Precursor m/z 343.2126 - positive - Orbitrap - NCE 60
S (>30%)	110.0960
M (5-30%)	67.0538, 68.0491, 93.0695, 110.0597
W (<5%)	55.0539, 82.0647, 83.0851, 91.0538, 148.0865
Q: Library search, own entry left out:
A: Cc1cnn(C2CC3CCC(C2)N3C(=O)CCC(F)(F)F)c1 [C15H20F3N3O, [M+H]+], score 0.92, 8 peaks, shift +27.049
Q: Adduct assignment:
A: [M+H]+
Q: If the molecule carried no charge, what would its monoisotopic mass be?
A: 342.2056
Q: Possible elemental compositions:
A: C19H26N4O2 (-0.7 ppm), C12H26N10S (-2.7 ppm), C14H29F3N4S (-3.4 ppm); 17 CHNOPSFCl formulas within 5 ppm
Q: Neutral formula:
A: C19H26N4O2
Q: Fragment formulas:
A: 110.0960 C7H12N+, 110.0597 C6H8NO+, 93.0695 C7H9+, 68.0491 C4H6N+, 67.0538 C5H7+
Q: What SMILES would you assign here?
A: Cc1cnn(C2CC3CCC(C2)N3C(=O)CCc2c(C)noc2C)c1
